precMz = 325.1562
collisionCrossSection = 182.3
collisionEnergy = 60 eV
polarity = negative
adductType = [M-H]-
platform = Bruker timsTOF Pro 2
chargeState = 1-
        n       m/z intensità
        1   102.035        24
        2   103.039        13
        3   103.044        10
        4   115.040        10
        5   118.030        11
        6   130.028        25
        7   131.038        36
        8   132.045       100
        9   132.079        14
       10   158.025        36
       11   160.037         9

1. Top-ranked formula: C19H22N2O3
2. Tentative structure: CC1CC2CCCCC2N1C(=O)c1ccc(-c2ccco2)[nH]c1=O
3. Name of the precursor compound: 6-(furan-2-yl)-3-(2-methyl-octahydro-1H-indole-1-carbonyl)-1,2-dihydropyridin-2-one
